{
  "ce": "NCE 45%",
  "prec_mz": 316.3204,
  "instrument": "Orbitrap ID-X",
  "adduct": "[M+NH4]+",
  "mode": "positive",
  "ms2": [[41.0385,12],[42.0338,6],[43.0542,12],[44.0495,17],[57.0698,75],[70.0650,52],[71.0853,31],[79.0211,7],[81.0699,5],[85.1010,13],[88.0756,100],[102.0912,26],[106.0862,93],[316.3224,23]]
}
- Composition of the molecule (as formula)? C19H38O2
- Key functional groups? ester, methoxy, long alkyl chain
- Candidate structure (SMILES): CCCCCCCCCCCCCCCCCC(=O)OC
- Which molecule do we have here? Methyl stearate
- Literature-reported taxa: Vaccinium vitis-idaea, Pueraria montana, Cinnamomum philippinense, among others
